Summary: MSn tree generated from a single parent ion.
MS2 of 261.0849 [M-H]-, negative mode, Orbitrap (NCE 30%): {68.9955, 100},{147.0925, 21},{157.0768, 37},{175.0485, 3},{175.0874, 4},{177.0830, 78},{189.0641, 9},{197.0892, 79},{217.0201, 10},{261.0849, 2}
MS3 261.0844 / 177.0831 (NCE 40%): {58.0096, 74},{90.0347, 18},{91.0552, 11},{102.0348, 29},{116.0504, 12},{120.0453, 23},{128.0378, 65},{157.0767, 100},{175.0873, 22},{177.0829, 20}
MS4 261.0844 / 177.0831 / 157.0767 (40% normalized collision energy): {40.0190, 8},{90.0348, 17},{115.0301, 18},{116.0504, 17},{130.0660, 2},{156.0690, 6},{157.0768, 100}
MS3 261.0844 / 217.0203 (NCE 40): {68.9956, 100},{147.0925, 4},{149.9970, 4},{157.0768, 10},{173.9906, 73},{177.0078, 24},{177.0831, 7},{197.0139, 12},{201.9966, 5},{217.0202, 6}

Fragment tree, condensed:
C11H12F3N2O2-, minus CH2F2O2 gives C10H10FN2-, minus FH gives C10H9N2-
C11H12F3N2O2-, minus FH9O gives C11H3F2N2O-
FORMULA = C11H13F3N2O2
SMILES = CCC(C(=O)O)n1nc(C(F)(F)F)c2c1CCC2
